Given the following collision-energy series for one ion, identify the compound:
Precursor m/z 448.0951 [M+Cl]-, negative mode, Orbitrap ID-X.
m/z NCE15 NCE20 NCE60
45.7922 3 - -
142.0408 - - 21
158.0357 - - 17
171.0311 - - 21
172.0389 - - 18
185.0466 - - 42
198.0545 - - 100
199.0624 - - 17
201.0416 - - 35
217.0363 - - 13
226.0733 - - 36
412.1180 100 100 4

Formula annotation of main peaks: 412.1180 C20H19ClN5O3-, 226.0733 C11H8N5O-, 217.0363 C9H5N4O3-, 201.0416 C9H5N4O2-, 199.0624 C10H7N4O-, 185.0466 C9H5N4O-, 171.0311 C8H3N4O-, 158.0357 C8H4N3O-
Which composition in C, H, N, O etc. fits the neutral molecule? C20H20ClN5O3
Assigned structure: CC(c1ccccc1Cl)N1CCN(c2cc3nc[nH]c(=O)c3cc2[N+](=O)[O-])CC1
